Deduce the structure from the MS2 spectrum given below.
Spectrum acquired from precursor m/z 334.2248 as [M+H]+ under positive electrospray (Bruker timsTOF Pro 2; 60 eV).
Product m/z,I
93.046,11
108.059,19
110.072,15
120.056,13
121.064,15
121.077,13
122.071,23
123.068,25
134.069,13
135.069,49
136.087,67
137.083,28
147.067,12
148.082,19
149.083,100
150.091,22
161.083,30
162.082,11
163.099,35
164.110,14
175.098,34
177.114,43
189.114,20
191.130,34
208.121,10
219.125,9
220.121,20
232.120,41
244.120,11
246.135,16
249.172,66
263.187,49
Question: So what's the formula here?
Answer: C17H27N5O2
Question: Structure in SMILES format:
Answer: c1c(N2CCN(C)C(=O)C2)ncnc1N1CC(CC)OC(CC)C1
